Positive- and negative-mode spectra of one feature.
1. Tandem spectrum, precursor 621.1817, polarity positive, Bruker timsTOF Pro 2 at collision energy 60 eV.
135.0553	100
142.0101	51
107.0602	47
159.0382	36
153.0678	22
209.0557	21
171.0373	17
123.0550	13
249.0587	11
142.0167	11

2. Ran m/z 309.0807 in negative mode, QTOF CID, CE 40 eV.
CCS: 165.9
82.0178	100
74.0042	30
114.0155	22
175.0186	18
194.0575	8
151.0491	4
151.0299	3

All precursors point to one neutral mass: 310.0872 from 621.1817 as [2M+H]+, 310.0880 from 309.0807 as [M-H]-.
1. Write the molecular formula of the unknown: C13H12F2N4O3
2. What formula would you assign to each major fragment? from the [M-H]- precursor, 194.0575 C8H8N3O3-; 114.0155 C5H2F2N-; 82.0178 C3H2N2O-; 74.0042 C5N-
3. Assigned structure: n1cc(OC2COCC2NC(=O)c2ncc(F)cc2F)c[nH]1
4. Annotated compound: 3,5-difluoro-N-[(3S,4S)-4-(1H-pyrazol-4-yloxy)oxolan-3-yl]pyridine-2-carboxamide
